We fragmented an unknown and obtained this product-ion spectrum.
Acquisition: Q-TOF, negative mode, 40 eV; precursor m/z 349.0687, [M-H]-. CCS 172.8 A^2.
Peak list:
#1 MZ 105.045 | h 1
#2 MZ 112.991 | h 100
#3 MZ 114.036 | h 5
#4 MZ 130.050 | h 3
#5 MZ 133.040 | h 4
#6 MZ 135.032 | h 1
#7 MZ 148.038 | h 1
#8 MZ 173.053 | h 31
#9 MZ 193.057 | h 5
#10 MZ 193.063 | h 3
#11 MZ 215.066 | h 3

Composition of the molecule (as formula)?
C13H14ClF3N4O2
Proposed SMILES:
CC(=O)N1CC(NC(=O)c2ncncc2Cl)CCC1C(F)(F)F
